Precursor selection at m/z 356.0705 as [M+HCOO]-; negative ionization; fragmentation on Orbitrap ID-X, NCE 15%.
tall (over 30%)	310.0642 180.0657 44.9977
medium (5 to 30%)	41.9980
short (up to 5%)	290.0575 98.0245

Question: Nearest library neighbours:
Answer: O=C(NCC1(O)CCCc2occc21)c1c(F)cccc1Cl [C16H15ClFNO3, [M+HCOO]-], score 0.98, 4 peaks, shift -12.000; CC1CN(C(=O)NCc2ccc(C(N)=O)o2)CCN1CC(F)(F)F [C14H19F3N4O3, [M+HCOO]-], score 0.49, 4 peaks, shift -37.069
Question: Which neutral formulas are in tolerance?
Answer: C14H15FNO4P (+0.1 ppm), C15H15ClFNO3 (-0.5 ppm), C8H14F5N3O2S (-1.3 ppm), C10H16Cl2FN5O (+2.3 ppm); 31 CHNOPSFCl formulas within 5 ppm
Question: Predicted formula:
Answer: C15H15ClFNO3
Question: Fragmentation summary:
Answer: 310.0642 C15H14ClFNO3-; 41.9980 CNO-
Question: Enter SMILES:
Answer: CC(O)(CNC(=O)c1c(F)cccc1Cl)Cc1ccco1
